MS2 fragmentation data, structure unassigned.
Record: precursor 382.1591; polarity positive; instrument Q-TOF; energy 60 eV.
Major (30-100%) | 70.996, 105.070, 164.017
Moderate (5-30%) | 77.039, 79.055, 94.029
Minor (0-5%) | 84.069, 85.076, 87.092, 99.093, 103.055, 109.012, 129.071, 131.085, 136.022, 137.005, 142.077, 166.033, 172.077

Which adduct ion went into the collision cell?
[M+H]+
Exact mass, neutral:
381.1511
State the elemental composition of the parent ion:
C21H24N3O2S+
For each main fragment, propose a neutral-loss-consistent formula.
164.017 C8H6NOS+, 105.070 C8H9+, 103.055 C8H7+, 94.029 C5H4NO+, 85.076 C4H9N2+, 84.069 C4H8N2+, 79.055 C6H7+, 77.039 C6H5+
The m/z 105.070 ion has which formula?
C8H9+
Which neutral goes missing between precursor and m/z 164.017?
C13H18N2O
Which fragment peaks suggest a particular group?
77.039 = phenyl
Elemental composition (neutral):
C21H23N3O2S
Calc. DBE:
12
Predicted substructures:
amide; tertiary amine; benzene ring; piperazine; furan; thiazole
Suggested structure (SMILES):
Cc1ccccc1CC(=O)N1CCN(Cc2csc(-c3ccoc3)n2)CC1
